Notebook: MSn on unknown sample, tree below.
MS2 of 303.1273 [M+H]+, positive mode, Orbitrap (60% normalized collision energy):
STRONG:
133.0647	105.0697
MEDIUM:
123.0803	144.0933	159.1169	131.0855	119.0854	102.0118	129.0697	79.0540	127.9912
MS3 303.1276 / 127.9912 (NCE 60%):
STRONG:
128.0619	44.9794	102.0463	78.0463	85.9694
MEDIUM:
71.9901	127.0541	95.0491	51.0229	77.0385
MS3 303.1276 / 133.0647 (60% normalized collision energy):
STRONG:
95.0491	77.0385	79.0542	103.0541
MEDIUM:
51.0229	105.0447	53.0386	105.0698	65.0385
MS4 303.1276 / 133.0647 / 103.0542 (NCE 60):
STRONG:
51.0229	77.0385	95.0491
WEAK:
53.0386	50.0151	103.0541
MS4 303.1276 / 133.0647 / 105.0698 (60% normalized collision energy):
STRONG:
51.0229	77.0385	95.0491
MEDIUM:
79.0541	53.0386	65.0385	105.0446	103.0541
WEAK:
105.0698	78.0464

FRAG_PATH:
C15H19N4OS+, minus C12H17N gives C3H2N3OS+
Q: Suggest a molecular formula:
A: C15H18N4OS
Q: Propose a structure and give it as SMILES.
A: c1(C)ccc(C)c(C2CCCN2C(=O)Nc2cnns2)c1
